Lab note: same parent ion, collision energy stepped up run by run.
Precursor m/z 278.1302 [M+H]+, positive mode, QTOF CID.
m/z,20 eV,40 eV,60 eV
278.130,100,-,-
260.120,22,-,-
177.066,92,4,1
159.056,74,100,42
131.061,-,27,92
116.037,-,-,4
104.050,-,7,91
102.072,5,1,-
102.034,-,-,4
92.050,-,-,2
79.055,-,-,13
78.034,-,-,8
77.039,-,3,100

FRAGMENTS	260.120 C14H15FN3O+, 159.056 C9H7N2O+, 131.061 C8H7N2+
FORMULA	C14H16FN3O2
SMILES	Cc1ccn2cc(C(=O)N3CC(F)CC3CO)nc2c1
